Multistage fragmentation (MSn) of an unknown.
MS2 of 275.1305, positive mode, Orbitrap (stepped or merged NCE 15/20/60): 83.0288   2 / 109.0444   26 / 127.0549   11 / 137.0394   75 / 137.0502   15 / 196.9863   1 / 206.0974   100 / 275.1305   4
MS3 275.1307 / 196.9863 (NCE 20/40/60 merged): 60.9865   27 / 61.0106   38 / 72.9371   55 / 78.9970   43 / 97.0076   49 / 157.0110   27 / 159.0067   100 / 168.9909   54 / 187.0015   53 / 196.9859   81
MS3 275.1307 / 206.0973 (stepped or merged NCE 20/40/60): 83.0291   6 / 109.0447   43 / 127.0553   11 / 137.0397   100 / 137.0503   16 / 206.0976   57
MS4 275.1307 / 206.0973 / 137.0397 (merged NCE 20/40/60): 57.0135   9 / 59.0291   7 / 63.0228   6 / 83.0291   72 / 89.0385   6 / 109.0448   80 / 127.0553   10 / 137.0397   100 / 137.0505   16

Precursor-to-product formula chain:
C14H16FN4O+, minus C2H3N3 gives C12H13FNO+, minus C4H7N gives C8H6FO+
adduct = [M+H]+
formula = C14H15FN4O
smiles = Cc1cc(C(=O)NC2CC(n3cncn3)C2)ccc1F
